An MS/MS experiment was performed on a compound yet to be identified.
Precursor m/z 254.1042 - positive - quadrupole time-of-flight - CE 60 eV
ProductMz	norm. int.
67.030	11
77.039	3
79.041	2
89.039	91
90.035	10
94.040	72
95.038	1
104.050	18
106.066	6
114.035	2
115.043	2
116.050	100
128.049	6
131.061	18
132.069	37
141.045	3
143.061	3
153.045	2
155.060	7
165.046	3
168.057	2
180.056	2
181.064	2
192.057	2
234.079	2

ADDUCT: [M+H]+
FORMULA: C13H11N5O
SMILES: Nc1nccnc1C(=O)Nc1ccc2[nH]ccc2c1
NAME: 3-amino-N-(1H-indol-5-yl)pyrazine-2-carboxamide
